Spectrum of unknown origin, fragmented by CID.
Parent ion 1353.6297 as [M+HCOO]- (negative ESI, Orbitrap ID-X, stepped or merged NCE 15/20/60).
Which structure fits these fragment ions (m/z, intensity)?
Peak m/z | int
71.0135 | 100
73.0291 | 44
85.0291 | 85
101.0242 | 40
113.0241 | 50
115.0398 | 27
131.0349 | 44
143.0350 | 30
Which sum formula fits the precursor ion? C63H101O31-. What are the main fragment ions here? 131.0349 C5H7O4-; 113.0241 C5H5O3-; 85.0291 C4H5O2-; 73.0291 C3H5O2-; 71.0135 C3H3O2-. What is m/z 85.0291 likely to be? C4H5O2-. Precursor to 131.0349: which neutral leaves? C58H94O27. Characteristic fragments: 113.0241 = hexuronic-acid or hexose ring fragment. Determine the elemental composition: C62H100O29. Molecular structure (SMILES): CC1OC(OC2C(OC(=O)C34CCC(C)(C)CC3C3=CCC5C6(C)CCC(OC7OC(COC8OCC(O)C(O)C8O)C(O)C(O)C7O)C(C)(C)C6CCC5(C)C3(C)CC4O)OCC(O)C2O)C(O)C(O)C1OC1OCC(O)C(OC2OCC(O)C(O)C2O)C1O. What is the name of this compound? Astersaponin F.
